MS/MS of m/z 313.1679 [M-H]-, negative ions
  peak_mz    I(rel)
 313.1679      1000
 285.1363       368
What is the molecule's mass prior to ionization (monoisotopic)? 314.1743. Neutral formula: C17H22N4O2. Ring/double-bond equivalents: 9. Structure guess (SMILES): CCOc1ncccc1CNC(=O)C1CCc2nc(C)[nH]c2C1. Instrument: Orbitrap ID-X. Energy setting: NCE 20.
